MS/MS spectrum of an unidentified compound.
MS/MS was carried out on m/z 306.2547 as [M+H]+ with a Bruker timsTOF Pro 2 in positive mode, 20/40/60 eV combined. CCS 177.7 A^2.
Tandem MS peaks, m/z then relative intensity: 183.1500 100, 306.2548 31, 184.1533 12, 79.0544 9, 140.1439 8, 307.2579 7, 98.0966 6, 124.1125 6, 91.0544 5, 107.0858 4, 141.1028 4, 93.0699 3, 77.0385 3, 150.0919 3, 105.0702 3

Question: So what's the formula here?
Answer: C18H31N3O
Question: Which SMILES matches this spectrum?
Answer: CCCN1CCC(CNC(=O)N2CC3CC=CCC3C2)CC1
